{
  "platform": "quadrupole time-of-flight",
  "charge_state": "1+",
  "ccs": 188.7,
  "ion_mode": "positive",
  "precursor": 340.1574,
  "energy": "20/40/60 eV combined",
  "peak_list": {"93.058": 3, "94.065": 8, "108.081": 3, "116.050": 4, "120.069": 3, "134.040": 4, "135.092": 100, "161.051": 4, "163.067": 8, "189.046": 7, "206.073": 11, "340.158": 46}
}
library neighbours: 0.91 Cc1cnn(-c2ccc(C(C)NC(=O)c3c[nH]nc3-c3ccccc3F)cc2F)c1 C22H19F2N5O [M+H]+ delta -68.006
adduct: [M+H]+
formula: C18H18FN5O
precursor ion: C18H19FN5O+
smiles: Cn1ncc2c1CCCC2NC(=O)c1ccc(-n2cccn2)c(F)c1
